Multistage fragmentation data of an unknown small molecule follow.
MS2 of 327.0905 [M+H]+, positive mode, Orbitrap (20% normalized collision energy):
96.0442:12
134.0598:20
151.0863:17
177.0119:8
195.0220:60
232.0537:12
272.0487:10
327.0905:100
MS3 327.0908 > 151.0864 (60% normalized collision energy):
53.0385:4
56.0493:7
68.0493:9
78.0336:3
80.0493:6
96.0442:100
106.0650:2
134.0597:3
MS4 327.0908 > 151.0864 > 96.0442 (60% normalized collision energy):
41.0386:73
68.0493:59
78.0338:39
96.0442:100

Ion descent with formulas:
C16H15N4O2S+ -(C8H4N2OS)-> C8H11N2O+ -(C3H5N)-> C5H6NO+
Formula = C16H14N4O2S
Smiles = O=C(c1cc(-c2cccs2)[nH]n1)N1CC(Oc2cccnc2)C1
